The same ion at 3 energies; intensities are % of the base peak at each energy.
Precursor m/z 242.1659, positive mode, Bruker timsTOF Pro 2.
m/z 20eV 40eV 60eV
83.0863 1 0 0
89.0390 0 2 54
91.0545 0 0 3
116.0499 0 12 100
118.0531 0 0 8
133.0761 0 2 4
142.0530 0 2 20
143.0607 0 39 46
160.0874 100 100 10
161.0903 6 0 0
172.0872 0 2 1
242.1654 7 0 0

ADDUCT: [M+H]+
FRAGMENTS: 160.0874 C9H10N3+, 143.0607 C9H7N2+, 142.0530 C9H6N2+
FORMULA: C15H19N3
SMILES: Cc1cccc2c(NC(C)(C)C3CC3)ncnc12
